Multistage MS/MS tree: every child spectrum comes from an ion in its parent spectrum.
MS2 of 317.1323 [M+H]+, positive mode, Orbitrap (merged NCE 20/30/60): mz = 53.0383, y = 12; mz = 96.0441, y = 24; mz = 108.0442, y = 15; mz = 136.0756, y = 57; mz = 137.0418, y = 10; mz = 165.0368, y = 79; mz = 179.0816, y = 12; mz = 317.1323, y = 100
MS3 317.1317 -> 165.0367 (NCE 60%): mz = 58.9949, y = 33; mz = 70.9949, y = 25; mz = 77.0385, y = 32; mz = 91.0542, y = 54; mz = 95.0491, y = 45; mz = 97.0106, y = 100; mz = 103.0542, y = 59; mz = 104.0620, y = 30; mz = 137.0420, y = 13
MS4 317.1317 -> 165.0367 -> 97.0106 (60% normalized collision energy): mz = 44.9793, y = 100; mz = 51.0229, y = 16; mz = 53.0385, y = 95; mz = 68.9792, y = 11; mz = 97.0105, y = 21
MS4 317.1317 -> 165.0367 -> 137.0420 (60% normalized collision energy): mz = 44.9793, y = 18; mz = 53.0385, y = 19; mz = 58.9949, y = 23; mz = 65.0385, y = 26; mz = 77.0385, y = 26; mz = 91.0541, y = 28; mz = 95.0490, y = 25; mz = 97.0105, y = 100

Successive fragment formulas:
C17H21N2O2S+ -(C8H12N2O)-> C9H9OS+ -(C4H4O)-> C5H5S+
C17H21N2O2S+ -(C8H12N2O)-> C9H9OS+ -(CO)-> C8H9S+
- So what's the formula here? C17H20N2O2S
- Give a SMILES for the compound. CCC(=NNC(=O)c1csc2c1CCCC2)c1ccc(C)o1
